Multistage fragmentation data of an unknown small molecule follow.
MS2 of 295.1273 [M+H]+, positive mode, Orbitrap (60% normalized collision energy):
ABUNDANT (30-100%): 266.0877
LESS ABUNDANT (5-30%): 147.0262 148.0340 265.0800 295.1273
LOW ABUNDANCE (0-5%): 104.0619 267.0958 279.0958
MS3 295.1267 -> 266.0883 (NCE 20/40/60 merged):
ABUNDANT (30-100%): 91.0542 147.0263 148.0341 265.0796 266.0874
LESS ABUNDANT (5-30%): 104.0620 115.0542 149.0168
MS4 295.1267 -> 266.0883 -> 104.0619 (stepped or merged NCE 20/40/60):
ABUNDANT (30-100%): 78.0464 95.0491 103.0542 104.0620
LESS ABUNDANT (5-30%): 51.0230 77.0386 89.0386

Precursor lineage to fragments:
C18H19N2S+ -(C2H5)-> C16H14N2S+ -(C8H6N2S)-> C8H8+
formula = C18H18N2S
class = Thiazoles
name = Fatostatin
smiles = c1(-c2nc(-c3ccc(C)cc3)cs2)ccnc(CCC)c1
